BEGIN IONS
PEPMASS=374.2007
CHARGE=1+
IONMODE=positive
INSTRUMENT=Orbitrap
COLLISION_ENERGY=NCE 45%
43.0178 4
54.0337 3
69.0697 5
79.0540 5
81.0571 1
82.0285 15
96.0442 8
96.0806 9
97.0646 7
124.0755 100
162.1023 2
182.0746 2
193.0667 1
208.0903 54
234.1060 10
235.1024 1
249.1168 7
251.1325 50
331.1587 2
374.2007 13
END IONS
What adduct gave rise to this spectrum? [M+H]+
Give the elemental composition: C19H27N5OS
Any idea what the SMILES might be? N1(c2cc(C3CC3)nc(SC)n2)CCN(Cc2ncoc2C(C)C)CC1
